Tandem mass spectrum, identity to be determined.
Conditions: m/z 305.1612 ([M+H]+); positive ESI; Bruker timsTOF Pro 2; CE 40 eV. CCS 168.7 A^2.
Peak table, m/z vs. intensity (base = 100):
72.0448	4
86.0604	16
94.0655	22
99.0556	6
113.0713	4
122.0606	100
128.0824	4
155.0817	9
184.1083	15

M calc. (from [M+H]+): 305.1612 - 1.0073 = 304.1539 Da
With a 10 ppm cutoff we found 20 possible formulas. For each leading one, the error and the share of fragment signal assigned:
C15H20N4O3 +1.3 ppm, 100%
C12H21FN4O4 -2.5 ppm, 100%
C10H21ClN8O +4.1 ppm, 100%
C13H25N2O4P -4.2 ppm, 100%
C9H21N8O2P +4.7 ppm, 100%
Candidate C15H20N4O3 preferred (+1.3 ppm, RDBE 8); candidates such as C12H21FN4O4 achieve the same coverage only with more heteroatom kinds.
Going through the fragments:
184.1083 C8H14N3O2+, loss of C7H7NO
155.0817 C7H11N2O2+, loss of C8H10N2O
128.0824 C5H10N3O+, loss of C10H11NO2
122.0606 C7H8NO+, loss of C8H13N3O2
113.0713 C5H9N2O+, loss of C10H12N2O2
99.0556 C4H7N2O+, loss of C11H14N2O2
94.0655 C6H8N+, loss of C9H13N3O3
86.0604 C4H8NO+, loss of C11H13N3O2
72.0448 C3H6NO+, loss of C12H15N3O2
Annotated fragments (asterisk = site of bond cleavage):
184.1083 *N1CCOC(c2nnc(CC)o2)C1
122.0606 *Cc1nc(C)ccc1O
113.0713 *C(*)c1nnc(CC)o1
99.0556 *c1nnc(CC)o1
The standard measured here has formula C15H20N4O3 and structure CCc1nnc(C2CN(Cc3nc(C)ccc3O)CCO2)o1.
